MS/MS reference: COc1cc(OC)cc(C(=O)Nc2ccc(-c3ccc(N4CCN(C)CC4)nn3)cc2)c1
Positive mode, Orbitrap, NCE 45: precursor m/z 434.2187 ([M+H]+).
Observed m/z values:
W ≤ 5 %: 56.049 [C3H6N+], 82.065 [C5H8N+], 98.084 [C5H10N2+], 214.097, 319.119 [C18H15N4O2+], 336.133 [C19H18N3O3+], 349.128 [C19H17N4O3+]
M 5–30 %: 70.065 [C4H8N+], 84.081 [C5H10N+], 165.054 [C9H9O3+], 362.136 [C20H18N4O3+], 403.176 [C23H23N4O3+]
S > 30 %: 97.076 [C5H9N2+], 150.102 [C8H12N3+], 377.160 [C21H21N4O3+], 434.218 [C24H28N5O3+]
